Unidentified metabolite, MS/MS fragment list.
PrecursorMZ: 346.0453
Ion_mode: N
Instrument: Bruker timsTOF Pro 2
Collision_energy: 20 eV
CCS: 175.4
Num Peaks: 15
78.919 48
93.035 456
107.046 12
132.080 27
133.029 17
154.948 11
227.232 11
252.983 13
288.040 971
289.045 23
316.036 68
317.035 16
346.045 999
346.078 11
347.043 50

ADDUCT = [M-H]-
NEUTRAL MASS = 347.0521
FORMULA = C17H18BrNO2
RDBE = 9
GROUPS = amide; benzene ring; aryl bromide
SMILES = CCC(NC(=O)COc1ccccc1)c1ccc(Br)cc1
